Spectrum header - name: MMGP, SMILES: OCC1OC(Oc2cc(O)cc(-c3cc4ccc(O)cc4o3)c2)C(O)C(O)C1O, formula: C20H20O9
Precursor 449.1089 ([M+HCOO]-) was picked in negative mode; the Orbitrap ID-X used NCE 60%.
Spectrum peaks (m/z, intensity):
157.0291 21
196.0521 76
197.0600 191
199.0392 245
240.0415 23
241.0495 999
